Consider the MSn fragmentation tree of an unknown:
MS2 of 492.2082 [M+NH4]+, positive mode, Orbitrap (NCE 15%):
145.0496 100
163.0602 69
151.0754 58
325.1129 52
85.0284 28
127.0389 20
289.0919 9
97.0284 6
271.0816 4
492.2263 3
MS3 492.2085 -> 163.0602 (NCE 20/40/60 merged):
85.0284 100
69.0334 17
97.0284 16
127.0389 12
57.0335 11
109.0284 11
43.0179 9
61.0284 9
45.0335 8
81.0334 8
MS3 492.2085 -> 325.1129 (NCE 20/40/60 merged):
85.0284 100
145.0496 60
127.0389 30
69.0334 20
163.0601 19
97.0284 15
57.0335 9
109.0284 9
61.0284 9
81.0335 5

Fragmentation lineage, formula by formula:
C21H34NO12+ -(C15H23NO7)-> C6H11O5+
C21H34NO12+ -(C9H13NO2)-> C12H21O10+
Q: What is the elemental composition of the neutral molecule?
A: C21H30O12
Q: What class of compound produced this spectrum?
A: Organic oxygen compounds > Organooxygen compounds > Carbohydrates and carbohydrate conjugates
Q: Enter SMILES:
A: C=CCc1ccc(OC2OC(COC3OC(CO)C(O)C(O)C3O)C(O)C(O)C2O)c(O)c1
